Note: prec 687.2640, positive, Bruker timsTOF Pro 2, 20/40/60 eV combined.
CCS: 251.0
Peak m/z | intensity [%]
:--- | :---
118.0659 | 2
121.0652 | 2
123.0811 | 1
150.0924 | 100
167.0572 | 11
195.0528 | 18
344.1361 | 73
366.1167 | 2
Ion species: [2M+H]+
Which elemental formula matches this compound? C16H17N5O4
Peak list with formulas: 195.0528 C7H7N4O3+; 167.0572 C6H7N4O2+; 150.0924 C9H12NO+
Unsaturation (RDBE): 11
Candidate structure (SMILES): COc1cccc(CC(N)c2nc(-c3cn(C)c(=O)[nH]c3=O)no2)c1
